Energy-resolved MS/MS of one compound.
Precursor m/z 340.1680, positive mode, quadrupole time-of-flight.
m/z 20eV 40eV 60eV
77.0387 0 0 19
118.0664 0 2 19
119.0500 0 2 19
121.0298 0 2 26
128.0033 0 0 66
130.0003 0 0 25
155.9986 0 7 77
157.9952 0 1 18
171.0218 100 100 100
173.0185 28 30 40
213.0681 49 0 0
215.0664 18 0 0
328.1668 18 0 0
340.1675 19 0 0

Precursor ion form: [M+H]+
Identify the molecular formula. C18H26ClNO3
Translate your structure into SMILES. C1CC(C2CN(Cc3cc(Cl)c(OCCC)c(OC)c3)C2)CO1
